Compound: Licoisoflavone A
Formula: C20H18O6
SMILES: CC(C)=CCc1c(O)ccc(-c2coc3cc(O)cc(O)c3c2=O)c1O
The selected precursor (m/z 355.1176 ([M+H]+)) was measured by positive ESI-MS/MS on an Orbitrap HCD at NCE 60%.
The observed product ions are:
91.0542 / 11 <C7H7+>; 147.0441 / 44; 153.0182 / 52 <C7H5O4+>; 189.0547 / 21; 191.0340 / 29; 215.0705 / 18; 217.0497 / 100; 243.0654 / 63 <C14H11O4+>; 245.0445 / 29; 253.0498 / 15 <C15H9O4+>; 271.0602 / 24 <C15H11O5+>; 299.0551 / 77 <C16H11O6+>
